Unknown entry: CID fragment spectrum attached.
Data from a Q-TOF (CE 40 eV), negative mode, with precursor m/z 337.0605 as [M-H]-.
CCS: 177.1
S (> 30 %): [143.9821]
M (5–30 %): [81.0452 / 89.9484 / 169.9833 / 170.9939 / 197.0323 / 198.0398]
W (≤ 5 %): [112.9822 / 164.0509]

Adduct [M-H]- -> M = 337.0605 + 1.0073 = 338.0678 Da
Mass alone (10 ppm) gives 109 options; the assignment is C14H15FN4OS2, error +1.9 ppm, RDBE 9.
Reading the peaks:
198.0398 C9H9FNOS-, loss of C5H5N3S
143.9821 C4H4N2S2-, loss of C10H10FN2O
Matched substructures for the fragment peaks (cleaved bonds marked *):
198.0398 *SCC(=O)NCc1ccc(F)cc1
What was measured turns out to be O=C(CSc1nnc(NC2CC2)s1)NCc1ccc(F)cc1, i.e. C14H15FN4OS2.
